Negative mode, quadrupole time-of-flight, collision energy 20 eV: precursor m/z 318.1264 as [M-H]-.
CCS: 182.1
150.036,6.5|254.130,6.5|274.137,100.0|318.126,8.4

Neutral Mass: 319.1332
Formula: C16H18FN3O3
Precursor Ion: C16H17FN3O3-
Fragments: 274.137 C15H17FN3O-; 254.130 C15H16N3O-; 150.036 C8H5FNO-
Groups: carboxylic acid, amide, benzene ring, pyrazole, aryl fluoride
Smiles: CC(C)c1cc(C(=O)Nc2ccc(CC(=O)O)c(F)c2)n(C)n1
